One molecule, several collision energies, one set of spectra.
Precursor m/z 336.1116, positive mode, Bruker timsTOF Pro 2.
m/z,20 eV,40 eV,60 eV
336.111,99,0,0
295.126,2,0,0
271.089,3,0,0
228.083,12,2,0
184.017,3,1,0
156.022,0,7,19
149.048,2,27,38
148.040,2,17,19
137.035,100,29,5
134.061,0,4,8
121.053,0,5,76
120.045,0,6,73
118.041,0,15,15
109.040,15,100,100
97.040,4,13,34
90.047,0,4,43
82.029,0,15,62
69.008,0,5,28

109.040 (C5H5N2O+) becomes the base peak at high energy, while 137.035 (C6H5N2O2+) holds that role at low energy.
adduct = [M+H]+
fragments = 156.022 C7H7ClNO+, 148.040 C8H6NO2+, 137.035 C6H5N2O2+, 120.045 C7H6NO+, 109.040 C5H5N2O+, 97.040 C4H5N2O+
formula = C16H18ClN3O3
smiles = CC(C)COc1ccc(NC(=O)Cn2cccnc2=O)cc1Cl
